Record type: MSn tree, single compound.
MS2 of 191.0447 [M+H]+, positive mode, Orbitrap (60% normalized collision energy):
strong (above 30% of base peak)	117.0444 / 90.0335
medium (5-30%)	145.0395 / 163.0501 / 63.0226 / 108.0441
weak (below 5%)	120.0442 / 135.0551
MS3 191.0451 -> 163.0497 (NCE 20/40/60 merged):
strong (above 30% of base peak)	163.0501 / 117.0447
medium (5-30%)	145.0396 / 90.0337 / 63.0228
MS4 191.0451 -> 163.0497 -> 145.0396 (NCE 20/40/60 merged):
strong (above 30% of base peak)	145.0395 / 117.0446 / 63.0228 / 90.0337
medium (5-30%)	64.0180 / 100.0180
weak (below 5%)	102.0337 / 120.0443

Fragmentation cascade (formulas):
C9H7N2O3+ -(CO)-> C8H7N2O2+ -(H2O)-> C8H5N2O+
- What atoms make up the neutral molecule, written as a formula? C9H6N2O3
- SMILES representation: O=C(O)c1ccc2c(=O)[nH]ccc2n1
- Putative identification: 5-oxo-5,6-dihydro-1,6-naphthyridine-2-carboxylic acid
